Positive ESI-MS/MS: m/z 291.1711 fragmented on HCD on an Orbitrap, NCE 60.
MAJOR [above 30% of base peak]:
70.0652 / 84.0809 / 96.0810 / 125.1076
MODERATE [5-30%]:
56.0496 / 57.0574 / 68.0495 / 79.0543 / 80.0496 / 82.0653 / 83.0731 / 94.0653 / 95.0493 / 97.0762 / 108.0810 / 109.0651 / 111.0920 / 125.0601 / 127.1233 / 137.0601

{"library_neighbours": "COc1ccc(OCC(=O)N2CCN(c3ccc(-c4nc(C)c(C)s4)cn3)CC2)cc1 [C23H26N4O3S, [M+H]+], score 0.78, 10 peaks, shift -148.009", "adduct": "[M+H]+", "formula": "C16H22N2O3", "diagnostic_ions": "70.0652 = pyrrolinium (proline/pyrrolidine immonium)", "smiles": "COc1ccc(OCC(=O)N2CCN3CCCC3C2)cc1"}
